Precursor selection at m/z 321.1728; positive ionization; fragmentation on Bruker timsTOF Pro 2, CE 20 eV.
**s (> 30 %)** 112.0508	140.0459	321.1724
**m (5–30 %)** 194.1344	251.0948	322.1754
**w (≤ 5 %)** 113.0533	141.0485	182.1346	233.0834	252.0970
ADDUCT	[M+H]+
FORMULA	C16H21FN4O2
SMILES	Cn1cnn(CC(=O)N(CC(C)(C)C)c2ccc(F)cc2)c1=O
NAME	N-(2,2-dimethylpropyl)-N-(4-fluorophenyl)-2-(4-methyl-5-oxo-4,5-dihydro-1H-1,2,4-triazol-1-yl)acetamide
